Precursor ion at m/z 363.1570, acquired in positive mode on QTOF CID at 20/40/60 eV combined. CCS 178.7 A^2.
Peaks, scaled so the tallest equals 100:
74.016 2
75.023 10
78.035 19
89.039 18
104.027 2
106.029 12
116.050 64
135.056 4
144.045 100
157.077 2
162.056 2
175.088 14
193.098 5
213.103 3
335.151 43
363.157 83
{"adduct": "[M+H]+", "neutral_mass": "362.1491", "precursor_ion": "C19H19N6O2+", "fragments": "144.045 C9H6NO+, 116.050 C8H6N+, 78.035 C5H4N+", "formula": "C19H18N6O2", "rdbe": "14", "groups": "amide; benzene ring; pyridine; pyrrolidine", "smiles": "O=C(NC1CCN(C(=O)c2ccccn2)C1)c1cccc(-n2ccnn2)c1"}
